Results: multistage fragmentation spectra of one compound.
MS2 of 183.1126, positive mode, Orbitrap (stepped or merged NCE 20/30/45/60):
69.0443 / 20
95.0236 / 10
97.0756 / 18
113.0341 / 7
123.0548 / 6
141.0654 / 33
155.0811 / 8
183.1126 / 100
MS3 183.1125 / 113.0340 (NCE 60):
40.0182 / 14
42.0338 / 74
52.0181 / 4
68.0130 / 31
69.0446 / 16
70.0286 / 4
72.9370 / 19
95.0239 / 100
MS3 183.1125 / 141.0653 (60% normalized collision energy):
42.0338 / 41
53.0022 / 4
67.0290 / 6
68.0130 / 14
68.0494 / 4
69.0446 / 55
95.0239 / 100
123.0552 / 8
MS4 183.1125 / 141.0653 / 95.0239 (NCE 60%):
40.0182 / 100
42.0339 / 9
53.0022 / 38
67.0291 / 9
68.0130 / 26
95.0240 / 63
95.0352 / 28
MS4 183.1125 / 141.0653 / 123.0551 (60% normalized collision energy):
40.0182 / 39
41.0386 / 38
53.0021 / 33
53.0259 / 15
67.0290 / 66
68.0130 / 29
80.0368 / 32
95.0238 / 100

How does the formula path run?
C9H15N2O2+, minus C5H10 gives C4H5N2O2+
C9H15N2O2+, minus C3H6 gives C6H9N2O2+, minus C2H6O gives C4H3N2O+
C9H15N2O2+, minus C3H6 gives C6H9N2O2+, minus H2O gives C6H7N2O+
Adduct	[M+H]+
Formula	C9H14N2O2
Smiles	c1(C(C)C)nn(CC)cc1C(=O)O
